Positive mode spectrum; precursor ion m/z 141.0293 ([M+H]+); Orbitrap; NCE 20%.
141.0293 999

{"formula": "C5H4N2O3", "rdbe": "5"}
